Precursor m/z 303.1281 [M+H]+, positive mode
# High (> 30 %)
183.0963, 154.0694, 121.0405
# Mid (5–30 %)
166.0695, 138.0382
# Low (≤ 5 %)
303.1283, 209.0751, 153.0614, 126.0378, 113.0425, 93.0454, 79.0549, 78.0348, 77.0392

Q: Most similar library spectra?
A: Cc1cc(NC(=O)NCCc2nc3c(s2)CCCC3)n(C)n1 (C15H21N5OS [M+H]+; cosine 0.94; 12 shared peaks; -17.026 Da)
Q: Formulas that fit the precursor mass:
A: C7H20ClFN8S (+1.3 ppm), C15H18N4OS (+2.3 ppm), C8H15FN10S (+7.4 ppm); 40 CHNOPSFCl formulas within 10 ppm
Q: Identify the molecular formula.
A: C15H18N4OS
Q: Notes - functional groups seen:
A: urea; pyridine; thiazole
Q: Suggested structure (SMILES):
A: O=C(NCCc1nc2c(s1)CCCC2)Nc1cccnc1
Q: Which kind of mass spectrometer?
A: Bruker timsTOF Pro 2
Q: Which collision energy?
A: stepped 20/40/60 eV
Q: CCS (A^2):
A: 174.3
